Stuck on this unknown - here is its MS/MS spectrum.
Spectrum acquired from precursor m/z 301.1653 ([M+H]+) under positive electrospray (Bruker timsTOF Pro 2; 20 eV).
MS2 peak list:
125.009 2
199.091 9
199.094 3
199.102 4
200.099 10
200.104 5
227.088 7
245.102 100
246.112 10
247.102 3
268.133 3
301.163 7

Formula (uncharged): C16H20N4O2. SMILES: C1CCC(C(=O)OC(C)(C)C)N1c1ccc2nccnc2n1. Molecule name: tert-butyl (2S)-1-{pyrido[2,3-b]pyrazin-6-yl}pyrrolidine-2-carboxylate.
